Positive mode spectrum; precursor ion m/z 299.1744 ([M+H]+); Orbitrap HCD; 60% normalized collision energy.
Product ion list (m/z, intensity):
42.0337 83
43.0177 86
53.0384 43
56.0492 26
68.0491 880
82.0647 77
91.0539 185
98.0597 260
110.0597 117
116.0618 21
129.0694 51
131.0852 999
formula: C18H22N2O2
smiles: C(C(=O)NCc1c(C)noc1C)C1CCCc2ccccc21
